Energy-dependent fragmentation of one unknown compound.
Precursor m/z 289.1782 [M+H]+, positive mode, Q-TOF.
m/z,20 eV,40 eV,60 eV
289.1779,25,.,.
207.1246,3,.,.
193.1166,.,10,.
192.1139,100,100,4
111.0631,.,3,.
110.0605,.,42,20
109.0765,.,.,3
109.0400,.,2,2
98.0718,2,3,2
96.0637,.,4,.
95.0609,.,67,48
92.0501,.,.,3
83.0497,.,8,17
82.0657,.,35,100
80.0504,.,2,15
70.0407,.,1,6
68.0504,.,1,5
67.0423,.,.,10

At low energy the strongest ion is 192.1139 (C10H14N3O+), but at high energy 82.0657 (C5H8N+) outgrows it.
Q: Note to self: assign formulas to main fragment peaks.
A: 192.1139 C10H14N3O+, 95.0609 C5H7N2+, 82.0657 C5H8N+, 80.0504 C5H6N+, 67.0423 C4H5N+
Q: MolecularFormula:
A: C14H20N6O
Q: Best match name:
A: 3-cyclopropyl-5-{1-[(1-ethyl-1H-1,2,4-triazol-5-yl)methyl]pyrrolidin-3-yl}-1,2,4-oxadiazole
Q: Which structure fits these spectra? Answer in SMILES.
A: C1(c2noc(C3CCN(Cc4ncnn4CC)C3)n2)CC1
